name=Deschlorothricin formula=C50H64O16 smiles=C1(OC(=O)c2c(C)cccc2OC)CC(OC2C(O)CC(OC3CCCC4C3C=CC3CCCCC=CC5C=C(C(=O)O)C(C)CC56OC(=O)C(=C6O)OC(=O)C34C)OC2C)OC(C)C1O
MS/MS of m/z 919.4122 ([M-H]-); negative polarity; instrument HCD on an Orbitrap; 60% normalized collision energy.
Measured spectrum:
strong (>30%): 165.0551 [C9H9O3-] 151.0398 121.0655 [C8H9O-] 119.0500 [C8H7O-] 107.0499 91.0549 [C7H7-] 85.0290 84.0212
